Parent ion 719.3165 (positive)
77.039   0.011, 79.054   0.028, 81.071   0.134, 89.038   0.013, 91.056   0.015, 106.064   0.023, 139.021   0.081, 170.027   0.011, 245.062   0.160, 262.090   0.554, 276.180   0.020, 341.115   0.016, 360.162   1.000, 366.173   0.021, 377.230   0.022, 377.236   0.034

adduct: [2M+H]+
formula: C20H25NO3S
fragments: 360.162 C20H26NO3S+, 262.090 C14H16NO2S+, 139.021 C7H7OS+, 81.071 C6H9+
groups: sulfone; alcohol; secondary amine; benzene ring
smiles: Cc1ccc(S(=O)(=O)c2ccc(CNC3CC(O)C3(C)C)cc2)cc1
instrument: Bruker timsTOF Pro 2
collision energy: 20/40/60 eV combined
ccs: 266.6
